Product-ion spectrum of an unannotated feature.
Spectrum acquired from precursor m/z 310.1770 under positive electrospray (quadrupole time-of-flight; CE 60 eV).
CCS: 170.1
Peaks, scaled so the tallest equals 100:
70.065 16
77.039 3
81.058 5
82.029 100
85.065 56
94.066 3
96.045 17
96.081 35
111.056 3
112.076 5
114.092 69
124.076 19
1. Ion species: [M+H]+
2. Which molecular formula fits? C15H23N3O4
3. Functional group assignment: amide; lactam; alcohol
4. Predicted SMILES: CCCc1ncc(CNC(=O)CN2CCCCC(O)C2=O)o1
